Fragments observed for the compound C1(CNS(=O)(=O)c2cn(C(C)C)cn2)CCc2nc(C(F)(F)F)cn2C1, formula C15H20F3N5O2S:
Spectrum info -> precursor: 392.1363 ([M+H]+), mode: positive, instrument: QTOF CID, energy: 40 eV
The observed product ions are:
130.9914[0.21]|163.0672[0.70]|171.0739[0.09]|173.0384[1.00]|183.0736[0.91]|202.0650[0.21]|203.0792[0.26]|220.1057[0.13]|262.0461[0.14]|330.0834[0.38]
350.0893[0.13]|352.1239[0.13]|372.1310[0.77]|392.1370[0.13]
CCS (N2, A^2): 186.1
